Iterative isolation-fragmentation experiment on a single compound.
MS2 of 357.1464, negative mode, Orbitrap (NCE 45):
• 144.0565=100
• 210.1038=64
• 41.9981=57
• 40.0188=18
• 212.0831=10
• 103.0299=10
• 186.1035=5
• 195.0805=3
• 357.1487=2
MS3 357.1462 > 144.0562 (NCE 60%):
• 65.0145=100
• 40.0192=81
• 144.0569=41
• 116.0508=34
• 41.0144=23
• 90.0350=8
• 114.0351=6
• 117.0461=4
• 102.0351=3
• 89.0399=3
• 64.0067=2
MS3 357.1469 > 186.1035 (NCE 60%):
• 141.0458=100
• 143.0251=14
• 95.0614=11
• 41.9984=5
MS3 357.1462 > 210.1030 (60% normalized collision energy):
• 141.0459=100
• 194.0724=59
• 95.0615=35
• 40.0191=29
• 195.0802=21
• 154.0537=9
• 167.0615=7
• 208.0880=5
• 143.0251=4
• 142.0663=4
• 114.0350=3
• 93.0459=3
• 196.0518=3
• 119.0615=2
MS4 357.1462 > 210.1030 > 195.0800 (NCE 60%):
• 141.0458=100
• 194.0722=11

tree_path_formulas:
C20H17N6O- -(C12H11N3O)-> C8H6N3-
C20H17N6O- -(C9H5N3O)-> C11H12N3-
Fragmented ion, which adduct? [M-H]-
Give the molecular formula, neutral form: C20H18N6O
Q: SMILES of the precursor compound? Cc1ncn(-c2ccc(NC(=O)c3cc(-c4ccccn4)n[nH]3)cc2)c1C
